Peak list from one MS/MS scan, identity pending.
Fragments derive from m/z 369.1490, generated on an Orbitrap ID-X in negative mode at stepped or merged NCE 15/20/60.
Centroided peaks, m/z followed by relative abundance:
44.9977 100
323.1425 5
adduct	[M+HCOO]-
formula	C16H24N2O3S
smiles	CN(c1ccc(C(=O)NC2CCCCCC2)cc1)S(C)(=O)=O
name	N-cycloheptyl-4-[methyl(methylsulfonyl)amino]benzamide
